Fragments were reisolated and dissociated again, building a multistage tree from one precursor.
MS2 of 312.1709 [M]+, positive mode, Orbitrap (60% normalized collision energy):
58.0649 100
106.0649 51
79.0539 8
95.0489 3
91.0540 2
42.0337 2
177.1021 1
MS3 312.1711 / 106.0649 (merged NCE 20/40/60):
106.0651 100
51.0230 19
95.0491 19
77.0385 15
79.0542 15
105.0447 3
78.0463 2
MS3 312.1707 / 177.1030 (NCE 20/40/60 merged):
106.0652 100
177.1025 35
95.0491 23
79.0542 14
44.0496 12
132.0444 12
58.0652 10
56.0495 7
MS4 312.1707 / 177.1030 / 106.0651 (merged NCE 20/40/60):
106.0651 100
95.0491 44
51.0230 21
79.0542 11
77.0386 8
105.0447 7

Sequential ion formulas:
C18H22N3O2+, minus C11H14N2O2 gives C7H8N+
C18H22N3O2+, minus C8H9NO gives C10H13N2O+, minus C3H5NO gives C7H8N+
formula: C18H22N3O2+
smiles: c1ccccc1NC(=O)C[N+](C)(C)CC(=O)Nc1ccccc1
name: Carcainium
